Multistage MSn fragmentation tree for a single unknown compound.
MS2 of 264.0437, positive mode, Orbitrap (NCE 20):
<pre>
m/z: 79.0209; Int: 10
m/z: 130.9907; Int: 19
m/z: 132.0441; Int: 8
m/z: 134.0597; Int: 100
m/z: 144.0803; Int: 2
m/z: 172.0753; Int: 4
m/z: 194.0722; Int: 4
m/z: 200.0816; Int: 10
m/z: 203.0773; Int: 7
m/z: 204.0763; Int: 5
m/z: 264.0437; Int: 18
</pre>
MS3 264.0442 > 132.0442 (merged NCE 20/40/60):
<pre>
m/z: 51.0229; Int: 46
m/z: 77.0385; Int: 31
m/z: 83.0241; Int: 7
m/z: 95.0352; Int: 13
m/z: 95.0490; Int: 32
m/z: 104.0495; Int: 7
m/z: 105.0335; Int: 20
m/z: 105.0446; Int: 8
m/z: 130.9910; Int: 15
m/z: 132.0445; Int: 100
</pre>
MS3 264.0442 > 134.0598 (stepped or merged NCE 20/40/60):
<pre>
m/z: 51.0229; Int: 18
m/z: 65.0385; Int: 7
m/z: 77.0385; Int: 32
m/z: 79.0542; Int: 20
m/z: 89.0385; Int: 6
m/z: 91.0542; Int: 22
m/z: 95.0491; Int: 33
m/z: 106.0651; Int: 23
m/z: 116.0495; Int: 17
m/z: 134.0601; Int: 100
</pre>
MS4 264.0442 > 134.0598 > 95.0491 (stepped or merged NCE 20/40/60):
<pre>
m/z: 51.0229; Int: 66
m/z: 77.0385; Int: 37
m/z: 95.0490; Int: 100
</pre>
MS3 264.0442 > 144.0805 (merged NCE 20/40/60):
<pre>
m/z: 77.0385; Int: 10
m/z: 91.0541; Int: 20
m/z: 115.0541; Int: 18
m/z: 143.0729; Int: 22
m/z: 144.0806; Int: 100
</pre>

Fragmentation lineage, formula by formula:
C11H10N3O3S+ -(C3H4N2O2S)-> C8H6NO+
C11H10N3O3S+ -(C3H2N2O2S)-> C8H8NO+ -(C2HN)-> C6H7O+
Adduct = [M+H-H2O]+
Formula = C11H11N3O4S
Smiles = CN(c1ccccc1C(=O)O)S(=O)(=O)c1cn[nH]c1
